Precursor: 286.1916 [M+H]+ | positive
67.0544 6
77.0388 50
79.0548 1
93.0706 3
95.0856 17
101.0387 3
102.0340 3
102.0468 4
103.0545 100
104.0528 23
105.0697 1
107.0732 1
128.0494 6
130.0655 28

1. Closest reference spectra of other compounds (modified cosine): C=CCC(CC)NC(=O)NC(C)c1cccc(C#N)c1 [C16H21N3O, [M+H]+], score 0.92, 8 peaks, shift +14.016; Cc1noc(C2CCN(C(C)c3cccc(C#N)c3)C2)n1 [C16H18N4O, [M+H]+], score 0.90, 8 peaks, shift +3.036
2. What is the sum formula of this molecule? C17H23N3O
3. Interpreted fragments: 130.0655 C9H8N+; 103.0545 C8H7+; 77.0388 C6H5+
4. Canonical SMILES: CC(NCC1CCC(C(N)=O)CC1)c1cccc(C#N)c1
5. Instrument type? Bruker timsTOF Pro 2
6. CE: 60 eV
7. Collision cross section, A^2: 180.6
